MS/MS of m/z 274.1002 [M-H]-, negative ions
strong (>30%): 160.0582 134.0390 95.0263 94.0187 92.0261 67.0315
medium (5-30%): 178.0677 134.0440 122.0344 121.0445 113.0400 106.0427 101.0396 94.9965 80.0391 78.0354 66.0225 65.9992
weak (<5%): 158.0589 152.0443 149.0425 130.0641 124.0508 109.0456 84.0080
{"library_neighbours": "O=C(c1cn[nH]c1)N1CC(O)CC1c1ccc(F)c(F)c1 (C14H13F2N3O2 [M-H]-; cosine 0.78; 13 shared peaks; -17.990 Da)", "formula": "C14H14FN3O2", "precursor_ion": "C14H13FN3O2-", "rdbe": "9", "smiles": "O=C(c1cn[nH]c1)N1CC(O)CC1c1ccc(F)cc1", "instrument": "Bruker timsTOF Pro 2", "collision_energy": "60 eV", "ccs": "167.2"}
